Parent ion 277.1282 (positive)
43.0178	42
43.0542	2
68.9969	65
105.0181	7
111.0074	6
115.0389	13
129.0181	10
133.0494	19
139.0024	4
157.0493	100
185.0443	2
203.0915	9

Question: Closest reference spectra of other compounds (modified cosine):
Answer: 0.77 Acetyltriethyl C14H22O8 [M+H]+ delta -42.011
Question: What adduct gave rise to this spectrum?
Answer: [M+H]+
Question: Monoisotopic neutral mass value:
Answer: 276.1209
Question: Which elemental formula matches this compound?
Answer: C12H20O7
Question: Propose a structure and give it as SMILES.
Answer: CCOC(=O)CC(O)(CC(=O)OCC)C(=O)OCC
Question: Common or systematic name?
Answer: Triethyl
Question: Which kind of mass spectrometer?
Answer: Orbitrap ID-X, MSn scans merged into one pseudo-MS2
Question: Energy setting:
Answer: NCE 15/20/40/60 merged
